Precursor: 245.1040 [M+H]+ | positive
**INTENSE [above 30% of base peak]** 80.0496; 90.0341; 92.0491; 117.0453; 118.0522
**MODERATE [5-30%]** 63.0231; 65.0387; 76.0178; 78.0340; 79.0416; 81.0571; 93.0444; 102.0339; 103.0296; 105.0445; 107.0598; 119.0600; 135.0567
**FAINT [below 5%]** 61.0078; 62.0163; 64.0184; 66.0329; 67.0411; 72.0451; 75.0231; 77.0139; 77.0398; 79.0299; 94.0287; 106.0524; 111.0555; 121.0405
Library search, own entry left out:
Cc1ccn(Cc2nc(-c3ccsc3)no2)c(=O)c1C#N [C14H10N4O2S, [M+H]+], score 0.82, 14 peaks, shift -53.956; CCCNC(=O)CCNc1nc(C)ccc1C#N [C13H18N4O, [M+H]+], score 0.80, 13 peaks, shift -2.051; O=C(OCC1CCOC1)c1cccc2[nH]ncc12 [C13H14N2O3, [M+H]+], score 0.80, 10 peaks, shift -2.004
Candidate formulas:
C12H12N4O2 (+2.9 ppm), C10H17N2O3P (-3.9 ppm), C12H20OS2 (+4.8 ppm), C6H14F2N4O4 (-6.5 ppm), C8H18ClFN2O3 (-9.3 ppm); 16 CHNOPSFCl formulas within 10 ppm
Identify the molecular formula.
C12H12N4O2
SMILES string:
CCc1nc(Cn2ccc(C)c(C#N)c2=O)no1
Proper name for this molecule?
1-[(5-ethyl-1,2,4-oxadiazol-3-yl)methyl]-4-methyl-2-oxo-1,2-dihydropyridine-3-carbonitrile
Instrument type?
Bruker timsTOF Pro 2
Collision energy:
60 eV
CCS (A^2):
154.0
